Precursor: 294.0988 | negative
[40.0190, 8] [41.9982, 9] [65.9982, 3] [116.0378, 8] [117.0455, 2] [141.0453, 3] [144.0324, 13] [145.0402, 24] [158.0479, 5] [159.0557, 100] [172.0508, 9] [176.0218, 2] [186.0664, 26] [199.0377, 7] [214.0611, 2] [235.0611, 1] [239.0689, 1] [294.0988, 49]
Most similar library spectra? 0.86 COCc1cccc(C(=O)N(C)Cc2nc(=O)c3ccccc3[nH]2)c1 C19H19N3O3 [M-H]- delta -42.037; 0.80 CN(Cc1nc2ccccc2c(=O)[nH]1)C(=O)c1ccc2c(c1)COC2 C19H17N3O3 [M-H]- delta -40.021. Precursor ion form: [M-H]-. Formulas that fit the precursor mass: C10H14ClN9 (0.0 ppm), C12H17ClF3N3 (-0.8 ppm), C7H14F5N5O2 (-2.3 ppm), C15H13N5O2 (-2.9 ppm); 14 CHNOPSFCl formulas within 5 ppm. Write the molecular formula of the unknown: C15H13N5O2. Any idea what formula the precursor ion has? C15H12N5O2-. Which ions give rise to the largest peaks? 199.0377 C10H5N3O2-; 186.0664 C10H8N3O-; 172.0508 C9H6N3O-; 159.0557 C9H7N2O-; 145.0402 C8H5N2O-; 116.0378 C7H4N2-; 41.9982 CNO-; 40.0190 C2H2N-. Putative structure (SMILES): CN(Cc1nc(=O)c2ccccc2[nH]1)C(=O)c1cnccn1. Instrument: Orbitrap ID-X, MSn scans merged into one pseudo-MS2. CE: stepped or merged NCE 20/40/45/60.
